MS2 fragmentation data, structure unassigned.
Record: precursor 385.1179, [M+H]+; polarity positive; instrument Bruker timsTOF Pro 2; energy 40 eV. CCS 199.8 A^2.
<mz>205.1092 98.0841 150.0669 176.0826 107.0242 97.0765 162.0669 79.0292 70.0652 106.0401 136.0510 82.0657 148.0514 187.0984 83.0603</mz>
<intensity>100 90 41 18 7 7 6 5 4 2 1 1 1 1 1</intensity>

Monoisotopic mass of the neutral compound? 384.1102
What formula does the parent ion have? C18H18ClN6O2+
Fragment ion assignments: 205.1092 C10H13N4O+, 150.0669 C7H8N3O+, 98.0841 C5H10N2+
Propose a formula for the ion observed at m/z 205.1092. C10H13N4O+
Precursor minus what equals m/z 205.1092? C8H5ClN2O
Predicted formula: C18H17ClN6O2
What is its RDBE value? 13
Substructures: amide, tertiary amine, benzene ring, piperazine, aryl chloride
Can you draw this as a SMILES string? O=C(c1cnccn1)N1CCN(Cc2nc(-c3ccc(Cl)cc3)no2)CC1
